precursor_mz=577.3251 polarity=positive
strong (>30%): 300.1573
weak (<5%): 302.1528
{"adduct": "[2M+Na]+", "formula": "C16H23NO3", "fragments": "300.1573 C16H23NNaO3+", "instrument": "Bruker timsTOF Pro 2", "collision_energy": "40 eV", "ccs": "249.8"}
